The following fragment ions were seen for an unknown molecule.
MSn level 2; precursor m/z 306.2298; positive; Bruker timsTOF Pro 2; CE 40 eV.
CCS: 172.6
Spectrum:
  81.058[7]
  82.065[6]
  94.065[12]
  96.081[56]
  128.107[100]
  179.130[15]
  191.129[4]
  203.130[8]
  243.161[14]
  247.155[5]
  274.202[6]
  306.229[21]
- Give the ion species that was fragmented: [M+H]+
- Precursor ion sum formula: C16H28N5O+
- Loss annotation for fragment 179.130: C7H13NO
- What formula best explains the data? C16H27N5O
- Structural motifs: methoxy; tertiary amine; aniline nitrogen; pyrrolidine; pyrimidine
- Translate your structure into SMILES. c1(N2CCCC2)cc(N(C)CC2CC(OC)CN2C)ncn1
